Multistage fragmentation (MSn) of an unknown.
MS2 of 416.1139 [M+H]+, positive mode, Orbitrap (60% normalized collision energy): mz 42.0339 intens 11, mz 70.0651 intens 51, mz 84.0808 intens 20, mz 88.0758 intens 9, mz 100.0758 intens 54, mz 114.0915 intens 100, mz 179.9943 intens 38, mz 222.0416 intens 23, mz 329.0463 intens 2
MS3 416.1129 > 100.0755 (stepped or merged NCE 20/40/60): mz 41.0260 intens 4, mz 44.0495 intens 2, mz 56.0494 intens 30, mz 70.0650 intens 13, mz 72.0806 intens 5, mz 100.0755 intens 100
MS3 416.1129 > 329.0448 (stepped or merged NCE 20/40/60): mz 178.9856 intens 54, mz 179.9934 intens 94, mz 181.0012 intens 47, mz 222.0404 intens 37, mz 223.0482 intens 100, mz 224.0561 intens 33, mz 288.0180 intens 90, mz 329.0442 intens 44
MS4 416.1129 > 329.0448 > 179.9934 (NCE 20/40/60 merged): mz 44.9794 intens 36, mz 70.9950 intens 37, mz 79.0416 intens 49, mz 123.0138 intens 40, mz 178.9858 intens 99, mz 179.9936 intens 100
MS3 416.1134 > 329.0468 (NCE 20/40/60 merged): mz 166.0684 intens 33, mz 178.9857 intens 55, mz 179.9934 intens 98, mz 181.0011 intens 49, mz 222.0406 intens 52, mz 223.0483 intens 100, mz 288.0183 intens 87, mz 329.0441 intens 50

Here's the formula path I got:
C17H26N3O3S3+ -(C12H16N2O2S3)-> C5H10NO+
C17H26N3O3S3+ -(C4H9NO)-> C13H17N2O2S3+ -(C5H11NO2S)-> C8H6NS2+
FORMULA: C17H25N3O3S3
SMILES: CC(C)Cc1csc(-c2csc(S(=O)(=O)NCCN3CCOCC3)c2)n1
NAME: 4-[4-(2-METHYLPROPYL)-1,3-THIAZOL-2-YL]-N-[2-(MORPHOLIN-4-YL)ETHYL]THIOPHENE-2-SULFONAMIDE
